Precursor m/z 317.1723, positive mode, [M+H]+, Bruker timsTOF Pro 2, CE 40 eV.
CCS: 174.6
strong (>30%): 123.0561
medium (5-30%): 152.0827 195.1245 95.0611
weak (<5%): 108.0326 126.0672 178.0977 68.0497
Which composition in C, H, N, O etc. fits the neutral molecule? C15H20N6O2. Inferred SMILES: CCc1[nH]ncc1C(=O)N1CCN(c2nccc(OC)n2)CC1.
